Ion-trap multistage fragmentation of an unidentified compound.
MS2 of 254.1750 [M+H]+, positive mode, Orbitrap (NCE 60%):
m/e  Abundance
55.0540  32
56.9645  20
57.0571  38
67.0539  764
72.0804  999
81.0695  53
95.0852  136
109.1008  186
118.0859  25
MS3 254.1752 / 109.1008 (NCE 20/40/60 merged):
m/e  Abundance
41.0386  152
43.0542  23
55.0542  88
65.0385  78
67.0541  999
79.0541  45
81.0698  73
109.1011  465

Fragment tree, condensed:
C14H24NO3+, minus C6H11NO3 gives C8H13+
1. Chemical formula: C14H23NO3
2. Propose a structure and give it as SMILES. C12CCC(C1)C(CC(=O)N(C)C(CC)C(=O)O)C2
